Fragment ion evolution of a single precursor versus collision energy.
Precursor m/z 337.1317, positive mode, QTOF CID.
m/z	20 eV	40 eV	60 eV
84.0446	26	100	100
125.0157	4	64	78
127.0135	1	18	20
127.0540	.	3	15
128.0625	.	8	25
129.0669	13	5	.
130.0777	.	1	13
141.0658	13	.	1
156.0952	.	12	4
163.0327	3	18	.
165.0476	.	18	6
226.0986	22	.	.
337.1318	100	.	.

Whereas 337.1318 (C17H22ClN2O3+) is the most intense fragment under gentle conditions, 84.0446 (C4H6NO+) prevails under harsh ones.
Q: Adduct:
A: [M+H]+
Q: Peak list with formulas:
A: 165.0476 C10H10Cl+; 163.0327 C10H8Cl+; 156.0952 C12H12+; 141.0658 C6H9N2O2+; 130.0777 C10H10+; 129.0669 C5H9N2O2+; 128.0625 C10H8+; 127.0540 C10H7+
Q: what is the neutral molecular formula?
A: C17H21ClN2O3
Q: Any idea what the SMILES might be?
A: O=C1CCC(C(=O)NCC2(c3ccccc3Cl)CCOCC2)N1
Q: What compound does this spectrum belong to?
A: N-{[4-(2-chlorophenyl)oxan-4-yl]methyl}-5-oxopyrrolidine-2-carboxamide
